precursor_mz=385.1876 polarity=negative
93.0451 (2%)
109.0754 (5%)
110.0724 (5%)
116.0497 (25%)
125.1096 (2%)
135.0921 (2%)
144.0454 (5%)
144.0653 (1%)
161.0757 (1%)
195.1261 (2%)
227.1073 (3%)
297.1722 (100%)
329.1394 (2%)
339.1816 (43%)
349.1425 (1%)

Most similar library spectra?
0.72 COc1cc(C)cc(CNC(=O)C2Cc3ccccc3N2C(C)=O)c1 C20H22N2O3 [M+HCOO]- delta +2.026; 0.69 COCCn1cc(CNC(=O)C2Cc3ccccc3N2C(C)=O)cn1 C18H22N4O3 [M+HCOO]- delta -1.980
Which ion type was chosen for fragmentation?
[M+CH3COO]-
Which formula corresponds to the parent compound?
C18H22N4O2
What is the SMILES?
Cn1cc(NC(=O)N2CCOC3(CCC3)C2)c(-c2ccccc2)n1
MS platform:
Bruker timsTOF Pro 2
Energy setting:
stepped 20/40/60 eV
Collision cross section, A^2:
194.8
